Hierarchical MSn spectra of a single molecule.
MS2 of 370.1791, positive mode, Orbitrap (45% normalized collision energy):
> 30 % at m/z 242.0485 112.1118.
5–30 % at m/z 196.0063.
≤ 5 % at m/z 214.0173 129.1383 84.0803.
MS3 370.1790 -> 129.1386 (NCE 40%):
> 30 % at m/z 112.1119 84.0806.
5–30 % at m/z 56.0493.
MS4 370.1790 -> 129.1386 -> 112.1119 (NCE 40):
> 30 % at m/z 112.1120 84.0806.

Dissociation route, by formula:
C17H28N3O4S+ -(C10H11NO4S)-> C7H17N2+ -(H3N)-> C7H14N+
Precursor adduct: [M+H]+. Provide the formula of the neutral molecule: C17H27N3O4S. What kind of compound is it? Benzoic acids and derivatives. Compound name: amisulpride. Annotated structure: CCN1CCCC1CNC(=O)c1cc(S(=O)(=O)CC)c(N)cc1OC.
